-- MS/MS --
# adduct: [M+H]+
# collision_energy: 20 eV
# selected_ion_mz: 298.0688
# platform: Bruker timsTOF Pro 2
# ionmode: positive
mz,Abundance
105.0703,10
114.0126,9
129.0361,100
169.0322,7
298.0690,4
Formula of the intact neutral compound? C12H15N3O2S2
Structure, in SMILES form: CSc1c[nH]nc1NS(=O)(=O)c1ccc(C)c(C)c1
